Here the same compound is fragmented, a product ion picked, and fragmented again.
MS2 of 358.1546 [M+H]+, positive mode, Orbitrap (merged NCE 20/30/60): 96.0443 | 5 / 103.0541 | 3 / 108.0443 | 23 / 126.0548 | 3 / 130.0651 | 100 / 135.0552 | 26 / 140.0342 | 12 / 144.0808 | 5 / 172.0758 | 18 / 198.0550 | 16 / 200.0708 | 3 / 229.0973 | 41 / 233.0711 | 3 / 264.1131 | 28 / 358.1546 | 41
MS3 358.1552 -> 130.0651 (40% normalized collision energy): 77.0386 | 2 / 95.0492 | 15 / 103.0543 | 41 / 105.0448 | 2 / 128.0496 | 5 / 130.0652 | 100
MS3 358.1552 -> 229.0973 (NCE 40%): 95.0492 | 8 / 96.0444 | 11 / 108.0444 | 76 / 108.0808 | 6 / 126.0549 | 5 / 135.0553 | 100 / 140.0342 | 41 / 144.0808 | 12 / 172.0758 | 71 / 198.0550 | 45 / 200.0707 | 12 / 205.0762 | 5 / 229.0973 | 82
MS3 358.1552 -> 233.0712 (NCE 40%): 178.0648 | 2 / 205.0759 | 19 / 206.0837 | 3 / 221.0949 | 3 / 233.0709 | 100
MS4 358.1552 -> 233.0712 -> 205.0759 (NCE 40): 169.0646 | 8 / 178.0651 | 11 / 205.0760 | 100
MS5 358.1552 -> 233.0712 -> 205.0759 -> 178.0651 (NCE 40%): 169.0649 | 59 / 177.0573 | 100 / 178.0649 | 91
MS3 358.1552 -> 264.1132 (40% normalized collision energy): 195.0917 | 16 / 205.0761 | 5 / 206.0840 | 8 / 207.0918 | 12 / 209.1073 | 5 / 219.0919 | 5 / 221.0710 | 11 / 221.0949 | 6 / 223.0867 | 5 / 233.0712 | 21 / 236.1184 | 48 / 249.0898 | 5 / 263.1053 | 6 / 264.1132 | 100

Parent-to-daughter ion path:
C22H20N3O2+ -(C13H12N2O2)-> C9H8N+
C22H20N3O2+ -(C9H7N)-> C13H13N2O2+
C22H20N3O2+ -(C7H11NO)-> C15H9N2O+ -(CO)-> C14H9N2+ -(CHN)-> C13H8N+
C22H20N3O2+ -(C6H6O)-> C16H14N3O+
Suggest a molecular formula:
C22H19N3O2
Give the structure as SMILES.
CN(Cc1cc2ccccc2[nH]1)C(=O)c1cnccc1Oc1ccccc1
